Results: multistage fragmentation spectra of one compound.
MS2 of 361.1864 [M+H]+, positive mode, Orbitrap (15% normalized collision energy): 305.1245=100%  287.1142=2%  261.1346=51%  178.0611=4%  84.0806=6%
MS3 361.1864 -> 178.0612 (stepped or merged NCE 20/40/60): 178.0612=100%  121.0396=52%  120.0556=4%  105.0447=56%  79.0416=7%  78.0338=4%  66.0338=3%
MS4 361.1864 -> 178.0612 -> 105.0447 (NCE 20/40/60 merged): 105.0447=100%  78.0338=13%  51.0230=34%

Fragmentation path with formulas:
C18H25N4O4+ -(C10H17NO2)-> C8H8N3O2+ -(C2H3NO2)-> C6H5N2+
1. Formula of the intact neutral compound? C18H24N4O4
2. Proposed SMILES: CC(C)(C)OC(=O)N1CCC(OCc2nc(-c3ccncc3)no2)CC1
3. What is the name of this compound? 1-Piperidinecarboxylic acid, 4-[3-(4-pyridinyl)-1,2,4-oxadiazol-5-yl]methoxy]-, 1,1-dimethylethyl ester
